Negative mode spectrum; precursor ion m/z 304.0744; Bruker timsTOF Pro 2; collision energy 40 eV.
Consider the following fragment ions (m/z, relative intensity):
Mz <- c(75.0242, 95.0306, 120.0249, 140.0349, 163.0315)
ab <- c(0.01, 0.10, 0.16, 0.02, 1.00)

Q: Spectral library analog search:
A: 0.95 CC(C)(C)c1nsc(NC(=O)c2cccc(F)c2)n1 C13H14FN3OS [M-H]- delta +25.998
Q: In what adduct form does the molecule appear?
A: [M-H]-
Q: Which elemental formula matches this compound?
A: C14H12FN3O4
Q: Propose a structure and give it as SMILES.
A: O=C(NC1CC(C(=O)O)C1)c1noc(-c2cccc(F)c2)n1
